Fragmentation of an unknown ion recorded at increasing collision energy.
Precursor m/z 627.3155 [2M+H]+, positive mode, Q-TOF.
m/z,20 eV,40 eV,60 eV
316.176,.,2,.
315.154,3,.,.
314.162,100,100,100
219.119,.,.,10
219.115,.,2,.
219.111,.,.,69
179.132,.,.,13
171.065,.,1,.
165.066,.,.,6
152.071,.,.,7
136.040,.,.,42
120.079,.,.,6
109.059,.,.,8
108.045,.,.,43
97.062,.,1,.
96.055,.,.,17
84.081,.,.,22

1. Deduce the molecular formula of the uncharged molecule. C16H19N5O2
2. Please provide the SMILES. O=C(c1cc(C2CC2)no1)N1CCC(Nc2cccnn2)CC1
